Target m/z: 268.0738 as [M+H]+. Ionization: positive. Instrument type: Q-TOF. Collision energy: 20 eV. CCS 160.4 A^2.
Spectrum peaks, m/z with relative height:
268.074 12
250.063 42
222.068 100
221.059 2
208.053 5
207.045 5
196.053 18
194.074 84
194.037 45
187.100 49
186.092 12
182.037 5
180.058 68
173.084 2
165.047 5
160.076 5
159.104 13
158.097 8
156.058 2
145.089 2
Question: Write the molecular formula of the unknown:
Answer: C13H14ClNO3
Question: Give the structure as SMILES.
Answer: Cc1ccc(N(C)C(=O)C2CC2C(=O)O)cc1Cl
